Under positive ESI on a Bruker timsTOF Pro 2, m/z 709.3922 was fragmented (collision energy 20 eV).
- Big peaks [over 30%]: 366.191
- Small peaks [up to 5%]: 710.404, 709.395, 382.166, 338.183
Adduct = [2M+Na]+
Formula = C18H25N5O2
